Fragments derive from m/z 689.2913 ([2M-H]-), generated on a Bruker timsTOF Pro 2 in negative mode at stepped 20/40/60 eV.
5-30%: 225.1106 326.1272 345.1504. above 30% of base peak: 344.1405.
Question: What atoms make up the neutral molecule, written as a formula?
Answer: C21H19N3O2
Question: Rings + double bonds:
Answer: 14
